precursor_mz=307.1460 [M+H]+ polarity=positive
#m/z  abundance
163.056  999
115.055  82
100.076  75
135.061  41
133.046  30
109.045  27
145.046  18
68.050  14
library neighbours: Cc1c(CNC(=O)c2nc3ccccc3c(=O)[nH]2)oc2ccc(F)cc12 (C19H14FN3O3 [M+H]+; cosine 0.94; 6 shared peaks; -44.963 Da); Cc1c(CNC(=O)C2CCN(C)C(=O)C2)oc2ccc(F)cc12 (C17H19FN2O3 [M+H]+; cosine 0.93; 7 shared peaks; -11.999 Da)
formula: C16H19FN2O3
diagnostic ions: 109.045 = fluorobenzyl
groups: amide, methoxy, secondary amine, benzene ring, pyrrolidine, furan, aryl fluoride
smiles: COC1CNC(C(=O)NCc2oc3ccc(F)cc3c2C)C1
instrument: Bruker timsTOF Pro 2
collision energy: 40 eV
ccs: 175.6
